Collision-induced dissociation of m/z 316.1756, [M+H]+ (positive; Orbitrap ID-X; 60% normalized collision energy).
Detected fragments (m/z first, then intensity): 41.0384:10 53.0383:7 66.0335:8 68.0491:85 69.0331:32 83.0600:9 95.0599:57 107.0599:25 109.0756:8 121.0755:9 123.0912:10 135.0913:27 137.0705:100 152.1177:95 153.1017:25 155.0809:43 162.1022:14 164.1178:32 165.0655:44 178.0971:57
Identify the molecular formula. C16H21N5O2
Structure, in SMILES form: Cc1cnn(CC2CN(C(=O)Cn3cnc(C)c(C)c3=O)C2)c1
